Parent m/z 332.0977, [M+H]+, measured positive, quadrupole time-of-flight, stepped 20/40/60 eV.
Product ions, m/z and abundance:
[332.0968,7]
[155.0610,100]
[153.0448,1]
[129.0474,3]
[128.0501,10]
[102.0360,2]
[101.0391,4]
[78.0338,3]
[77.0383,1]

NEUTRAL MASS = 331.0892
PRECURSOR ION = C18H14N5S+
FRAGMENTS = 155.0610 C10H7N2+, 128.0501 C9H6N+, 101.0391 C8H5+
FORMULA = C18H13N5S
RDBE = 15
GROUPS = nitrile; thioether; benzene ring; pyridine
SMILES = N#Cc1c(CSc2nnc(-c3ccccc3)[nH]2)cn2ccccc12
